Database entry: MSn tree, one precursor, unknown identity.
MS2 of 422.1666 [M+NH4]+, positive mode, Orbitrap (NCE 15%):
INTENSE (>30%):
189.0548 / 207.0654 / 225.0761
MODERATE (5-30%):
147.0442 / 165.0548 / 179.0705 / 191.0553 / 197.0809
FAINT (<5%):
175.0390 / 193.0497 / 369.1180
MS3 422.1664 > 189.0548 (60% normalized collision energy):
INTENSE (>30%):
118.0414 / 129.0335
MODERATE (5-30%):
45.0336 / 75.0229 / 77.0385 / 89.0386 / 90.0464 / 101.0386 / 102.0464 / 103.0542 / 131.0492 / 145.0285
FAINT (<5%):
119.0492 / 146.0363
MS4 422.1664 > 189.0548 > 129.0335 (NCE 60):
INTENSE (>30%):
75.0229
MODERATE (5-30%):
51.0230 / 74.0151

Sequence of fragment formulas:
C17H28NO11+ -(C6H19NO8)-> C11H9O3+ -(C2H4O2)-> C9H5O+
Composition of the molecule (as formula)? C17H24O11. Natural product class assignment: Terpenoids; Monoterpenoids. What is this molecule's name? Theviridoside. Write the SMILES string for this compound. C1=C(CO)C2C(OC3OC(CO)C(O)C(O)C3O)OC=C(C(=O)OC)C2(O)C1.
